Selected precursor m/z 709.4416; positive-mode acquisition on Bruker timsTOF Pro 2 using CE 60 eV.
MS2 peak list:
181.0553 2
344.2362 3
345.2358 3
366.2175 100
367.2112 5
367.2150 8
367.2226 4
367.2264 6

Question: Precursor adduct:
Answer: [2M+Na]+
Question: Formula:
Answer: C20H29N3O2
Question: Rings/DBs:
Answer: 8
